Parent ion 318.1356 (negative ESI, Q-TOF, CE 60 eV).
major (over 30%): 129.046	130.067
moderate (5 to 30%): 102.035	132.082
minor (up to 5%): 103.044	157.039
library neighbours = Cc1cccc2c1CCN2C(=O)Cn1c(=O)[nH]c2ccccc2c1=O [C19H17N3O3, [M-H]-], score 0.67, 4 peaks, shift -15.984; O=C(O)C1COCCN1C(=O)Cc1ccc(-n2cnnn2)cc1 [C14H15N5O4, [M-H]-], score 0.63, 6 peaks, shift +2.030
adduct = [M-H]-
neutral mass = 319.1433
formula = C18H17N5O
smiles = c1cc(CC(=O)N2CCc3cccc(C)c32)ccc1-n1cnnn1
